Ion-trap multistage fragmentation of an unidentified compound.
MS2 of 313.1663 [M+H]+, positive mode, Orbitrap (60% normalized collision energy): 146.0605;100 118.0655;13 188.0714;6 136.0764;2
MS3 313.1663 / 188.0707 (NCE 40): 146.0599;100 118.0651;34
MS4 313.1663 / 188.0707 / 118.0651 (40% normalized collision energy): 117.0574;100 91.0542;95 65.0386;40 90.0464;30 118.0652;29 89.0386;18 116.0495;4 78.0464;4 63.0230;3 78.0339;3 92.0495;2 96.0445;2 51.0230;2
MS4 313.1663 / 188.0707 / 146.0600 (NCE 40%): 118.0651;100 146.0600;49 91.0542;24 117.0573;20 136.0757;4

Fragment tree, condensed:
C17H21N4O2+, minus C6H11N3 gives C11H10NO2+, minus C3H2O2 gives C8H8N+
C17H21N4O2+, minus C6H11N3 gives C11H10NO2+, minus C2H2O gives C9H8NO+
Formula: C17H20N4O2
Smiles: CC(=O)N1CCc2cc(C(=O)Nc3c(C)c(C)nn3C)ccc21
